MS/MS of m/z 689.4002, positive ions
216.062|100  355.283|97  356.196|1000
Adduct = [2M+Na]+
Neutral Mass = 333.2052
Formula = C18H27N3O3
Smiles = COc1ccc(OCCNC(=O)N2CCC(N3CCCC3)C2)cc1
Instrument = Bruker timsTOF Pro 2
Collision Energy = 60 eV
Ccs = 265.1
